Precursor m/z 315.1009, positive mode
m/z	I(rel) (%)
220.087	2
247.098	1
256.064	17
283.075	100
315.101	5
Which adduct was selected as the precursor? [M+H]+. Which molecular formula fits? C16H15ClN4O. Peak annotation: 283.075 C15H12ClN4+. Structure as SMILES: COC(CNc1ncnc2ncccc12)c1ccccc1Cl. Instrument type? Orbitrap ID-X. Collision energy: 30% (normalized).
